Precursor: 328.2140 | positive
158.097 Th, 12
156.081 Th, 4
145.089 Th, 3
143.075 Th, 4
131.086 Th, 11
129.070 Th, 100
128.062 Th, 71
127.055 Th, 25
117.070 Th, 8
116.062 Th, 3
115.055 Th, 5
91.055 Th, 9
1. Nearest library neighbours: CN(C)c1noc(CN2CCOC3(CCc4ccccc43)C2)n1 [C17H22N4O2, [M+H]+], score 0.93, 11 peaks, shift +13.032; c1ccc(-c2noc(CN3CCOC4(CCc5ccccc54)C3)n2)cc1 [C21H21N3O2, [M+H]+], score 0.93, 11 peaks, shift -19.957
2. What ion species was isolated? [M+H]+
3. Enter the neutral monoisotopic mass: 327.2059
4. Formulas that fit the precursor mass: C10H27ClFN9 (+1.6 ppm), C18H25N5O (+2.5 ppm), C14H31ClFN3O2 (-6.6 ppm), C15H31F2NO2S (+7.2 ppm), C15H29N5OS (-7.8 ppm); 17 CHNOPSFCl formulas within 10 ppm
5. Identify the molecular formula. C18H25N5O
6. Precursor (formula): C18H26N5O+
7. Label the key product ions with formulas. 158.097 C11H12N+; 131.086 C10H11+; 129.070 C10H9+; 128.062 C10H8+; 127.055 C10H7+; 117.070 C9H9+; 115.055 C9H7+; 91.055 C7H7+
8. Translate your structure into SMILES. CC(C)(C)n1nnnc1CN1CCOC2(CCc3ccccc32)C1
9. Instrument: Bruker timsTOF Pro 2
10. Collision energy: 60 eV
11. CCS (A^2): 184.1
